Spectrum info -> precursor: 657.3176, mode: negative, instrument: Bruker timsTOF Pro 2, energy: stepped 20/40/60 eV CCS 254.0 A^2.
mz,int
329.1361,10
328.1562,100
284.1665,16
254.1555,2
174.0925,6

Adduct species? [2M-H]-. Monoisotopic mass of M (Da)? 329.1627. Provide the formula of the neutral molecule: C19H23NO4. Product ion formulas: 328.1562 C19H22NO4-, 284.1665 C18H22NO2-, 174.0925 C11H12NO-. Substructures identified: carboxylic acid, amide, benzene ring, pyrrolidine. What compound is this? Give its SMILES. C1COCC2CN(C(=O)C3(Cc4ccccc4)CC3)CC12C(=O)O. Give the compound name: (3aS,7aS)-2-(1-benzylcyclopropanecarbonyl)-octahydropyrano[3,4-c]pyrrole-7a-carboxylic acid.
